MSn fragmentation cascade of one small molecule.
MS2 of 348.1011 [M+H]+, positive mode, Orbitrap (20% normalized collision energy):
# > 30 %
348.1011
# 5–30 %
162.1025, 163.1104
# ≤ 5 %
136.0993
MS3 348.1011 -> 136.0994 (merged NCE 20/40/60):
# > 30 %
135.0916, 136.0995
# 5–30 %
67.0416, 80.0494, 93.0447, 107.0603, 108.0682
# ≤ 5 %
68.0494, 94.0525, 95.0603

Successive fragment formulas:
C16H18N3O4S+ -(C8H6NO4S)-> C8H12N2+
Anyone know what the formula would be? C16H17N3O4S. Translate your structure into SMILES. c12c(cccc1S(=O)(=O)Nc1ccc(N3CCCC3)nc1)OCO2.
